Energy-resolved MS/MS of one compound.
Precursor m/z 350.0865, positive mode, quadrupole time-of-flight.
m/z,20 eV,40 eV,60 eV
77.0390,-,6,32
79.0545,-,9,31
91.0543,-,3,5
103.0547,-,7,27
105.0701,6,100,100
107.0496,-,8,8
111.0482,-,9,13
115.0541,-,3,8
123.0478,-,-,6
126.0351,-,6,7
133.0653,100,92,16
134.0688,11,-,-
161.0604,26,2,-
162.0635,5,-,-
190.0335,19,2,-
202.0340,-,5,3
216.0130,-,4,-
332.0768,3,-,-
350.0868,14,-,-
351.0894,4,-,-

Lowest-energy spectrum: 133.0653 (C9H9O+) on top. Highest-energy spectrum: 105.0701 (C8H9+) on top.
ADDUCT: [M+H]+
FRAGMENTS: 190.0335 C7H9FNO2S+, 133.0653 C9H9O+, 105.0701 C8H9+, 103.0547 C8H7+, 79.0545 C6H7+, 77.0390 C6H5+
FORMULA: C17H16FNO4S
SMILES: c1(F)cc(NC(=O)C2COc3ccccc3C2)ccc1S(C)(=O)=O
